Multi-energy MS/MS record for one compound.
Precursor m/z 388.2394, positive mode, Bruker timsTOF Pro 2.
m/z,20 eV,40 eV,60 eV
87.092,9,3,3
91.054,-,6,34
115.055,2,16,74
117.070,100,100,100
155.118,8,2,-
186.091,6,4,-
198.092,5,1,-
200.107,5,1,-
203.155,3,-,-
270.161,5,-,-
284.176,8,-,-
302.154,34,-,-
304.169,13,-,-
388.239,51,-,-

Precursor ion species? [M+H]+. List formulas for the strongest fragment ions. 117.070 C9H9+, 115.055 C9H7+, 91.054 C7H7+. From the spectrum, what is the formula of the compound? C25H29N3O. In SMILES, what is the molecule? O=C(CCCc1c[nH]c2ccccc12)N1CCN(CC=Cc2ccccc2)CC1. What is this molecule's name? 4-(1H-indol-3-yl)-1-[4-(3-phenylprop-2-en-1-yl)piperazin-1-yl]butan-1-one.
